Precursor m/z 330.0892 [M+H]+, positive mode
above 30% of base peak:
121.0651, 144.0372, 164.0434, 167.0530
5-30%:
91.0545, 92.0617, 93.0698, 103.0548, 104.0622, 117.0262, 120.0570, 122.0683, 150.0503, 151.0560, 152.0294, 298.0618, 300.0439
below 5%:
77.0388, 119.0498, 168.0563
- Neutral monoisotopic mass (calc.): 329.0810
- Molecular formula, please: C14H14F3N3OS
- What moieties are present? benzene ring, pyrimidine, trifluoromethyl
- Identify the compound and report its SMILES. CC(Nc1nccc(C(F)(F)F)n1)c1ccc(S(C)=O)cc1
- Exam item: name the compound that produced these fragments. N-[1-(4-methanesulfinylphenyl)ethyl]-4-(trifluoromethyl)pyrimidin-2-amine
- Which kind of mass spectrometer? Bruker timsTOF Pro 2
- CE: 40 eV
- CCS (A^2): 171.3
